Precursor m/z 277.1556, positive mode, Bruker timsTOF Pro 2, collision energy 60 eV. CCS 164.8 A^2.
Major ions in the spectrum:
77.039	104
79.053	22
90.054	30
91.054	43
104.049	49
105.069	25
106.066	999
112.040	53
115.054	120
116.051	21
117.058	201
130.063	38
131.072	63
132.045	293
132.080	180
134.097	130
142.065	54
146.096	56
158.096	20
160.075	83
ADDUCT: [M+H]+
PRECURSOR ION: C15H21N2O3+
FORMULA: C15H20N2O3
SMILES: COCC(=O)NCCC(=O)N1CCCc2ccccc21
